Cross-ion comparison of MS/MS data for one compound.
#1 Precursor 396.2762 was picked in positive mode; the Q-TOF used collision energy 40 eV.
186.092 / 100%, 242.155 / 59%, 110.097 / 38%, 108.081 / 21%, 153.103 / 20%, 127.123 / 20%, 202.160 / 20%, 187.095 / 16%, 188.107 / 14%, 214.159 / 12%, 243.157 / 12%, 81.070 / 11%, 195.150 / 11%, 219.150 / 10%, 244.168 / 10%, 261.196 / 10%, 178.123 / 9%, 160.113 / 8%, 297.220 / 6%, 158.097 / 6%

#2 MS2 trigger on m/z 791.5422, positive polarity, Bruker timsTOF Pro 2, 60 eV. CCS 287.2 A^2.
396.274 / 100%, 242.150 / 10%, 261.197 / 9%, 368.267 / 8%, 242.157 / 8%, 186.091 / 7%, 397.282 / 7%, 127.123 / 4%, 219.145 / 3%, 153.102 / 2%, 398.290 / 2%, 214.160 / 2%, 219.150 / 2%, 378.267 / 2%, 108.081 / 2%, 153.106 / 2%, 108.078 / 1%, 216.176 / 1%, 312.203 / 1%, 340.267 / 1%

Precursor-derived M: 395.2689 from 396.2762 as [M+H]+; 395.2675 from 791.5422 as [2M+H]+.
Question: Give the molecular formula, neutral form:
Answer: C23H33N5O
Question: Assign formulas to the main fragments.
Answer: from the [2M+H]+ precursor, 396.274 C23H34N5O+, 127.123 C7H15N2+
Question: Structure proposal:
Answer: CCCc1c(C(=O)N2CC3CCC(N)C3C2)nnn1-c1ccc(C(C)(C)C)cc1
